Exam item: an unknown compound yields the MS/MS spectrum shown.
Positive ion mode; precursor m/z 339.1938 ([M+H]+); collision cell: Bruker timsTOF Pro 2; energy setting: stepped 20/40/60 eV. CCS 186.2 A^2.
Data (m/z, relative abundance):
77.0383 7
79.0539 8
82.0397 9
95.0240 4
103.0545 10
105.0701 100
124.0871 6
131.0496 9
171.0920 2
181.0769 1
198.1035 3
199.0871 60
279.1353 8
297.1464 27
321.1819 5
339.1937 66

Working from [M+H]+: M = 339.1938 - 1.0073 = 338.1865 Da.
Mass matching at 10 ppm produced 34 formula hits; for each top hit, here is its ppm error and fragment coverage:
C15H23FN6O2 -0.4 ppm, 56%
C20H25F3O +2.3 ppm, 59%
C18H22N6O +3.0 ppm, 90%
C18H30N2S2 +4.4 ppm, 56%
Since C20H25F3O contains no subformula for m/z 199.0871, and C18H22N6O yields C12H11N2O+, the latter is preferred.
On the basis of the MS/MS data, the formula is C18H22N6O (+3.0 ppm; 11 rings and double bonds).
Diagnostic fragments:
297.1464 C15H17N6O+, loss of propene (C3H6)
279.1353 C15H15N6+, loss of C3H8O
199.0871 C12H11N2O+, loss of C6H12N4
105.0701 C8H9+, loss of C10H14N6O
103.0545 C8H7+, loss of C10H16N6O
82.0397 C3H4N3+, loss of C15H19N3O
79.0539 C6H7+, loss of C12H16N6O
Fragment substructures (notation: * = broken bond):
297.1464 *n1ncnc1CNC(=O)c1ccn(CCc2ccccc2)n1
199.0871 *C(=O)c1ccn(CCc2ccccc2)n1
105.0701 *CCc1ccccc1
103.0545 *CCc1ccccc1
The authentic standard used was 1-(2-phenylethyl)-N-{[1-(propan-2-yl)-1H-1,2,4-triazol-5-yl]methyl}-1H-pyrazole-3-carboxamide, C18H22N6O, SMILES CC(C)n1ncnc1CNC(=O)c1ccn(CCc2ccccc2)n1.
